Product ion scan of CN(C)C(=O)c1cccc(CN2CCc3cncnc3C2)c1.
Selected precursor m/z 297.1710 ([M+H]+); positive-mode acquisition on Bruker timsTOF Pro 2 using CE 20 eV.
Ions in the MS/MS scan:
(119.0502, 717)
(135.0807, 156)
(162.0929, 276)
(164.1082, 37)
(252.1136, 271)
(297.1718, 1000)
